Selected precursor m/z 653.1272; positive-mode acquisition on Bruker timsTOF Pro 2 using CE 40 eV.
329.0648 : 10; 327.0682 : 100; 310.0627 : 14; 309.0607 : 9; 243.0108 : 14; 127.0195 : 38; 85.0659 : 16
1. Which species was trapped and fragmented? [2M+H]+
2. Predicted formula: C13H15ClN4O2S
3. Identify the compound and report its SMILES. O=c1[nH]nc(SCc2ccncc2Cl)n1CC1CCCO1
